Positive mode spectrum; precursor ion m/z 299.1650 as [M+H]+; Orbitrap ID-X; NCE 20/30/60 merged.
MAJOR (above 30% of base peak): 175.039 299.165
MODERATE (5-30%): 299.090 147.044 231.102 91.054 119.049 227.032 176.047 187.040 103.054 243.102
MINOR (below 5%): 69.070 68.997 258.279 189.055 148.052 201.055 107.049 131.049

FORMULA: C19H22O3
SMILES: CC(C)=CCCC(C)=CCc1cc2ccc(=O)oc2cc1O
NAME: Ostruthin
MAIN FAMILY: Apiaceae
